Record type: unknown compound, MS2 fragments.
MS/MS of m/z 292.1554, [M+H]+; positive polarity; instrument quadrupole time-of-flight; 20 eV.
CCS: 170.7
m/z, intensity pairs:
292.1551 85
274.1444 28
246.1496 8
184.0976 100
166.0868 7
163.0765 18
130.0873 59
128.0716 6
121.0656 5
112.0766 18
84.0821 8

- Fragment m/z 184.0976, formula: C9H14NO3+
- So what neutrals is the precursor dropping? H2O (water) to 274.1444
- Write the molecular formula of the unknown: C16H21NO4
- Structure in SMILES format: C(CC(=O)N1CCCC(C(=O)O)C1)Oc1cccc(C)c1
